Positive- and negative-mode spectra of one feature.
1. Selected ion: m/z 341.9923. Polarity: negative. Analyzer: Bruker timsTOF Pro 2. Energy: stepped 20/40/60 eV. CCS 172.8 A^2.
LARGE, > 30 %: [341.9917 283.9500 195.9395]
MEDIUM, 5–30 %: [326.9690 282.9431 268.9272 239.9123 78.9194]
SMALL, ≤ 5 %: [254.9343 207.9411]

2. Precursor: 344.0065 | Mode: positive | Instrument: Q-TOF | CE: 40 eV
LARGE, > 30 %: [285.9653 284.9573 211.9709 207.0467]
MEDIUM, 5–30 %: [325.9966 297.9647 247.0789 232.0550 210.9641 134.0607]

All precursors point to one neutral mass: 342.9996 from 341.9923 as [M-H]-, 342.9992 from 344.0065 as [M+H]+.
What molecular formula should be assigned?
C12H14BrN3O2S
What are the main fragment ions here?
from the [M+H]+ precursor, 325.9966 C12H13BrN3OS+, 297.9647 C10H9BrN3OS+, 285.9653 C9H9BrN3OS+, 247.0789 C12H13N3OS+, 232.0550 C11H10N3OS+
Enter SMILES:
COc1ccc(-c2nnc(SCCCO)[nH]2)cc1Br
What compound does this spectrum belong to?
3-{[5-(3-bromo-4-methoxyphenyl)-4H-1,2,4-triazol-3-yl]sulfanyl}propan-1-ol
